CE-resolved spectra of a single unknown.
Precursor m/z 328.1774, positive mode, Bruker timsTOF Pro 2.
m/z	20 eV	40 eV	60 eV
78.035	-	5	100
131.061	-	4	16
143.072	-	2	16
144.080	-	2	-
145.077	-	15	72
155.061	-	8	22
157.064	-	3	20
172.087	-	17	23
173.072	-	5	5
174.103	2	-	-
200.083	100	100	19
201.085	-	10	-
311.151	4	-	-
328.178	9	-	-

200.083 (C11H10N3O+) is most intense at low collision energy but is overtaken by 78.035 (C5H4N+) at high collision energy.
{"adduct": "[M+H]+", "fragments": "200.083 C11H10N3O+, 172.087 C10H10N3+, 155.061 C10H7N2+, 78.035 C5H4N+", "formula": "C17H21N5O2", "smiles": "CCc1c(C(=O)N2CCCC(C(N)=O)C2)cnn1-c1ccccn1"}
